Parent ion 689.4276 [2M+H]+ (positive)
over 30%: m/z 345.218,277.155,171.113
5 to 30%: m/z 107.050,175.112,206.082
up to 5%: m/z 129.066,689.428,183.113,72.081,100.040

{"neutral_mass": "344.2100", "formula": "C20H28N2O3", "fragments": "345.218 C20H29N2O3+; 277.155 C15H21N2O3+; 175.112 C12H15O+; 171.113 C8H15N2O2+; 107.050 C7H7O+", "smiles": "CC(C)N1CC(C(=O)NCc2ccccc2OC2CCCC2)CC1=O", "instrument": "Bruker timsTOF Pro 2", "collision_energy": "20/40/60 eV combined", "ccs": "263.3"}
